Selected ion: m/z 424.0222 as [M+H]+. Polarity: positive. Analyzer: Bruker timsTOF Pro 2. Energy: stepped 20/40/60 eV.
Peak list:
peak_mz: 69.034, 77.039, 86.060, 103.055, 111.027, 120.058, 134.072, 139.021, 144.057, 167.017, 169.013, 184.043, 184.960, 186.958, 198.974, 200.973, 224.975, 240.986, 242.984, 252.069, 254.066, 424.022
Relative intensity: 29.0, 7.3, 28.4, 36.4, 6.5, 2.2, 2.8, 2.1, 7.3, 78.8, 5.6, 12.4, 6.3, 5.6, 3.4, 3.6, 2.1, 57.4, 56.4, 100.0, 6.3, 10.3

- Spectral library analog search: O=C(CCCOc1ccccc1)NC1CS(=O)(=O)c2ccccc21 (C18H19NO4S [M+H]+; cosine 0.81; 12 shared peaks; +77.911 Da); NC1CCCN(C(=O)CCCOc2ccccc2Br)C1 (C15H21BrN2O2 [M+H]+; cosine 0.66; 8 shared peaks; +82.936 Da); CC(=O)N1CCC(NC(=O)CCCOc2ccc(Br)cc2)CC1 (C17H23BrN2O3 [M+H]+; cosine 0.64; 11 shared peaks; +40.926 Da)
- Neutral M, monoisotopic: 423.0140
- Composition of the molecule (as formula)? C18H18BrNO4S
- Sum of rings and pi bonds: 10
- Putative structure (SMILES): O=C(CCCOc1ccccc1Br)NC1CS(=O)(=O)c2ccccc21
